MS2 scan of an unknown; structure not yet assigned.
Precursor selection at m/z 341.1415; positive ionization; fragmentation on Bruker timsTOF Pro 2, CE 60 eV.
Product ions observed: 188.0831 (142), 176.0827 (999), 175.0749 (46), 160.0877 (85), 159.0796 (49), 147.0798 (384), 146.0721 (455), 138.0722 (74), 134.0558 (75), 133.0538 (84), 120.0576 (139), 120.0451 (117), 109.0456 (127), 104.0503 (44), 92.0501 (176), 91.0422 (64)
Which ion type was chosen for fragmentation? [M+H]+. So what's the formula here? C18H17FN4O2. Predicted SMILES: Cc1ccc(NC(=O)COc2ccc(-c3ncnn3C)cc2)cc1F. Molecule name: N-(3-fluoro-4-methylphenyl)-2-[4-(1-methyl-1H-1,2,4-triazol-5-yl)phenoxy]acetamide.
